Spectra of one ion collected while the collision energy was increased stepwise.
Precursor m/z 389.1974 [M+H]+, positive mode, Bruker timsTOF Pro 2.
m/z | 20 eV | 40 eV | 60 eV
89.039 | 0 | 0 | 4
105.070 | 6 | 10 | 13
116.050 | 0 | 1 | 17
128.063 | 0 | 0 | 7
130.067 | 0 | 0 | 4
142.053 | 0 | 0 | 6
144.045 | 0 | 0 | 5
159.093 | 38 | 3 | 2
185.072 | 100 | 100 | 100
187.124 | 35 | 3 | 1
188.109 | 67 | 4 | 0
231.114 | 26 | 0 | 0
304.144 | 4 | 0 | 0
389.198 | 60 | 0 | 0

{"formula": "C23H24N4O2", "smiles": "Cc1nn(-c2ccccc2)cc1C(=O)NCc1ccccc1CN1CCCC1=O"}
